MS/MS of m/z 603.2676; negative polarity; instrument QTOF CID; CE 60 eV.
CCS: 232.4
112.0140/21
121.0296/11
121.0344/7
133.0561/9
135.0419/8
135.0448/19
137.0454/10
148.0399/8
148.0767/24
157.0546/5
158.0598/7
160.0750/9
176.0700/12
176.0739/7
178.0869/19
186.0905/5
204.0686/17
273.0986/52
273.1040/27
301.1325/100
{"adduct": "[2M-H]-", "neutral_mass": "302.1379", "formula": "C15H18N4O3", "precursor_ion": "C30H35N8O6-", "smiles": "CCn1nncc1C(=O)N1CCOC(c2cccc(O)c2)C1", "name": "3-[4-(1-ethyl-1H-1,2,3-triazole-5-carbonyl)morpholin-2-yl]phenol"}
